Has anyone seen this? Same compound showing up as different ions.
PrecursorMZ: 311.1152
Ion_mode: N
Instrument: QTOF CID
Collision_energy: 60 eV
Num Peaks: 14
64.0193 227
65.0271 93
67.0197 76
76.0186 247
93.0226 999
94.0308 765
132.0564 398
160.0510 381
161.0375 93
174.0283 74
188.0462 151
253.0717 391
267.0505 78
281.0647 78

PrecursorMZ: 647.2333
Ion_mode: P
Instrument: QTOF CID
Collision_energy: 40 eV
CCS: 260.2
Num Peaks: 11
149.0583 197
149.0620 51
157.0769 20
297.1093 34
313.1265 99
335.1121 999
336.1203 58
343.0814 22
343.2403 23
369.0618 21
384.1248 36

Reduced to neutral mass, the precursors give 312.1225 from 311.1152 as [M-H]-; 312.1220 from 647.2333 as [2M+Na]+.
Question: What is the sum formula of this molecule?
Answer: C16H16N4O3
Question: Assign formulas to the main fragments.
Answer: from the [M-H]- precursor, 253.0717 C13H9N4O2-; 160.0510 C8H6N3O-; 132.0564 C7H6N3-; 94.0308 C5H4NO-; 76.0186 C5H2N-
Question: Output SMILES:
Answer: CCOc1ccc(C(=O)Nc2cc(-c3ccco3)nn2C)cn1
Question: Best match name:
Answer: 6-ethoxy-N-[3-(furan-2-yl)-1-methyl-1H-pyrazol-5-yl]pyridine-3-carboxamide
